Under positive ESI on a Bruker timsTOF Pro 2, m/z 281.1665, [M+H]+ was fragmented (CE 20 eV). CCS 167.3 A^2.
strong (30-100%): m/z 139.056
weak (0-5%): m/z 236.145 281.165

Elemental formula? C15H21FN2O2
Report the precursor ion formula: C15H22FN2O2+
Assign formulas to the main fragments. 139.056 C8H8FO+
Index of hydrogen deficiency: 6
What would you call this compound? 1-{[(3-fluoro-4-methoxyphenyl)methyl]amino}cyclohexane-1-carboxamide
Candidate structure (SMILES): COc1ccc(CNC2(C(N)=O)CCCCC2)cc1F
